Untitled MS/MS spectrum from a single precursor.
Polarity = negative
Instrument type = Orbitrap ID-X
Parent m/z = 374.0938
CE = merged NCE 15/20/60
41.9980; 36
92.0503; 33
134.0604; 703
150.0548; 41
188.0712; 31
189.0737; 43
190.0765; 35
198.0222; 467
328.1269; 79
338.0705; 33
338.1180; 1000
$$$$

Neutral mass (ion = [M+Cl]-): 374.0938 - 34.9694 = 339.1244 Da.
The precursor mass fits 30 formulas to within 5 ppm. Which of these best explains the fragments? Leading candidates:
C16H14FN7O 0.0 ppm, 54%
C9H22N7O3PS +0.5 ppm, 57%
C15H21N3O4S -2.6 ppm, 57%
C15H18FN3O5 +4.0 ppm, 56%
C14H19FN5O2P -4.8 ppm, 55%
Fragment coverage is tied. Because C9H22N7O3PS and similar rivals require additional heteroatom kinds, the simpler C15H21N3O4S is chosen (-2.6 ppm; RDBE 7).
Candidate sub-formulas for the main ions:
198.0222 C8H8NO3S-, loss of C7H13ClN2O
134.0604 C8H8NO-, loss of C7H13ClN2O3S
92.0503 C6H6N-, loss of C9H15ClN2O4S
41.9980 CNO-, loss of C14H21ClN2O3S; cyanate
Result: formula C15H21N3O4S, SMILES CC(=O)Nc1ccc(S(=O)(=O)NNC(=O)C2CCCCC2)cc1
